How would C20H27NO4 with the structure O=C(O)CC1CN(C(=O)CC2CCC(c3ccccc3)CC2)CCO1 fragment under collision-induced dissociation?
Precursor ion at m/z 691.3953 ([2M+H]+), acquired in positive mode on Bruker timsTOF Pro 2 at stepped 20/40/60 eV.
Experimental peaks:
above 30% of base peak	146.081 [C6H12NO3+], 346.202 [C20H28NO4+]
5-30%	128.071 [C6H10NO2+], 155.086 [C12H11+], 183.117 [C14H15+], 201.127 [C14H17O+]
below 5%	79.054 [C6H7+], 86.061 [C4H8NO+], 91.054 [C7H7+], 141.072, 157.102 [C12H13+]
CCS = 278.8
